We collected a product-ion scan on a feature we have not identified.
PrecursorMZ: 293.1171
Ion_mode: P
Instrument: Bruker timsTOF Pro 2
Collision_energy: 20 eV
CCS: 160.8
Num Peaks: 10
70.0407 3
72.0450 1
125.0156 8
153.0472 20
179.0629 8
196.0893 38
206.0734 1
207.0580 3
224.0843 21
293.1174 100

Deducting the [M+H]+ adduct from the precursor gives 293.1171 - 1.0073 = 292.1098 Da.
The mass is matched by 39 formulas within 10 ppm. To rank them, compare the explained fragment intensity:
C9H14F2N6O3 +1.0 ppm, 100%
C14H17ClN4O +2.5 ppm, 100%
C12H16N6OS -2.8 ppm, 100%
C13H17N4O2P +3.1 ppm, 100%
C12H13FN6O2 +4.9 ppm, 100%
Spectrum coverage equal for C14H17ClN4O and C9H14F2N6O3. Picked C14H17ClN4O, +2.5 ppm, RDBE 8.
Fragment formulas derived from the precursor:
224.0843 C12H15ClNO+, loss of C2H3N3
207.0580 C12H12ClO+, loss of C2H6N4
196.0893 C11H15ClN+, loss of C3H3N3O
153.0472 C9H10Cl+, loss of C5H8N4O
125.0156 C7H6Cl+, loss of C7H12N4O; chlorobenzyl
Candidate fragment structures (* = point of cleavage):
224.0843 *C(C)C(=O)NC(C)Cc1ccc(Cl)cc1
153.0472 *C(C)Cc1ccc(Cl)cc1
125.0156 *Cc1ccc(Cl)cc1
Result: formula C14H17ClN4O, SMILES N(C(=O)C(C)n1cncn1)C(C)Cc1ccc(Cl)cc1
